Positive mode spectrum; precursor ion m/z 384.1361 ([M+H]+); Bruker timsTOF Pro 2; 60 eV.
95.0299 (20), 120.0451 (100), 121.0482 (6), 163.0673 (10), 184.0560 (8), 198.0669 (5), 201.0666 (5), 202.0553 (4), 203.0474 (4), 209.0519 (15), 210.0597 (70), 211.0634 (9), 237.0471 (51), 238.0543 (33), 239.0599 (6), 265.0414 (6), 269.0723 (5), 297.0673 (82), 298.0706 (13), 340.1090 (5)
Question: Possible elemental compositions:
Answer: C12H20ClF2N7O3 (+1.0 ppm), C20H18FN3O4 (+1.8 ppm), C12H22FN5O6S (+3.5 ppm), C18H26ClN3S2 (+8.2 ppm); 120 CHNOPSFCl formulas within 10 ppm
Question: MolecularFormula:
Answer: C20H18FN3O4
Question: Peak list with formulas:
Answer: 340.1090 C18H15FN3O3+; 297.0673 C16H10FN2O3+; 269.0723 C15H10FN2O2+; 265.0414 C15H6FN2O2+; 237.0471 C14H6FN2O+; 210.0597 C13H7FN2+; 209.0519 C13H6FN2+; 95.0299 C6H4F+
Question: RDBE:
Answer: 13
Question: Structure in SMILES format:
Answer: C1COCCN1c1nc2cc(C(=O)OC)ccc2c(=O)n1-c1cccc(F)c1
Question: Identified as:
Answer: methyl 3-(3-fluorophenyl)-2-(morpholin-4-yl)-4-oxo-3,4-dihydroquinazoline-7-carboxylate
